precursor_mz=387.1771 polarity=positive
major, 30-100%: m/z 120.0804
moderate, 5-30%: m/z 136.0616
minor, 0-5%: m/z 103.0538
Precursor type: [M+H]+. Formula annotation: C18H22N6O4. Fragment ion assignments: 136.0616 C5H6N5+, 120.0804 C8H10N+. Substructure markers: 136.0616 = protonated adenine. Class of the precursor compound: Nucleosides, nucleotides, and analogues > Purine nucleosides. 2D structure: Nc1ccc(CCNc2ncnc3c2ncn3C2OC(CO)C(O)C2O)cc1. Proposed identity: APNEA. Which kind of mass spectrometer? Orbitrap ID-X. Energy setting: 60% (normalized).
